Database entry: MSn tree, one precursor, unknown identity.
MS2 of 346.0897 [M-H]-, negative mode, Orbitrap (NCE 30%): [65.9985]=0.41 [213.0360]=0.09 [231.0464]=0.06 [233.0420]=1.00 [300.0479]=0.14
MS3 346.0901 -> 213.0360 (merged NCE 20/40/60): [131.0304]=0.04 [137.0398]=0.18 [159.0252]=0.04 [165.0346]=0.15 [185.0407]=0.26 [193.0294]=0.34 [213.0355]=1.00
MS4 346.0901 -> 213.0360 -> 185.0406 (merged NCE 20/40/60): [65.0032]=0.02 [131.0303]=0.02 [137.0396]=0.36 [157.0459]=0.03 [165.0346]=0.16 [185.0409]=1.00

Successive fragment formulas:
C18H14F2NO4- -(C5H8FNO2)-> C13H6FO2- -(CO)-> C12H6FO-
Neutral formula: C18H15F2NO4. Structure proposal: CCOC(=O)C1=C(N)Oc2cc(O)ccc2C1c1ccc(F)cc1F.
